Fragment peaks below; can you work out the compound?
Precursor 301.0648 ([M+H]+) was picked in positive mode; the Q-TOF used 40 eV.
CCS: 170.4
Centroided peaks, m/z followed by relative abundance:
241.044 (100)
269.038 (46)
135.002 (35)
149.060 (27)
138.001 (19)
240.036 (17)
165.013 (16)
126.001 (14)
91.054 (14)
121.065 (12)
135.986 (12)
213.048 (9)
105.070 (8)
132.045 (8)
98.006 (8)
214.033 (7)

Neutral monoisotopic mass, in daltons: 300.0569. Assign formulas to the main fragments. 269.038 C14H9N2O2S+, 241.044 C13H9N2OS+, 240.036 C13H8N2OS+, 165.013 C7H5N2OS+, 149.060 C9H9O2+, 135.002 C6H3N2S+, 121.065 C8H9O+, 91.054 C7H7+. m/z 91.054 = C7H7+. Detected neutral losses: CH4O (methanol) to 269.038. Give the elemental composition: C15H12N2O3S. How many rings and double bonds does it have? 11. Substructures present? ester, methoxy, benzene ring, thiophene, pyrimidine. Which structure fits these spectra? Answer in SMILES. c1(Cc2ccc(C(=O)OC)cc2)nc2ccsc2c(=O)[nH]1.
